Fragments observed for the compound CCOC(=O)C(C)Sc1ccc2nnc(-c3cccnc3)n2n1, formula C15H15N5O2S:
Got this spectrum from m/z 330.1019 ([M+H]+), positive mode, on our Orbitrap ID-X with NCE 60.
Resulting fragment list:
<mz>229.0416 198.0771 169.0635 123.0134 105.0443</mz>
<intensity>33 46 54 43 100</intensity>
<assignment>"" "C10H8N5+" "" "" ""</assignment>
